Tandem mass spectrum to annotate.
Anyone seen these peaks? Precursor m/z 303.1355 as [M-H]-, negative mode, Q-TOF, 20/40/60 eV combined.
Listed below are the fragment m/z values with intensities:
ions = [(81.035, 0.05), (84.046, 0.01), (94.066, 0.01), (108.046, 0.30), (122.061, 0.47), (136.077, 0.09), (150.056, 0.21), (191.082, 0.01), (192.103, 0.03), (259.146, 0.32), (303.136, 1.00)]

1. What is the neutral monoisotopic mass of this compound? 304.1423
2. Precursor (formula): C16H19N2O4-
3. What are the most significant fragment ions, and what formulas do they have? 259.146 C15H19N2O2-; 150.056 C8H8NO2-; 136.077 C8H10NO-; 122.061 C7H8NO-; 108.046 C6H6NO-; 81.035 C5H5O-
4. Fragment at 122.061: C7H8NO-
5. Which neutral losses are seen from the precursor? CO2 (carbon dioxide) to 259.146
6. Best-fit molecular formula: C16H20N2O4
7. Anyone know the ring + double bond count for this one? 8
8. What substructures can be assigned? carboxylic acid; amide; pyrrolidine
9. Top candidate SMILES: Cc1nc(C2CC2)oc1C(=O)N1CC2CCCC2C1C(=O)O
10. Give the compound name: 2-(2-cyclopropyl-4-methyl-1,3-oxazole-5-carbonyl)-octahydrocyclopenta[c]pyrrole-1-carboxylic acid
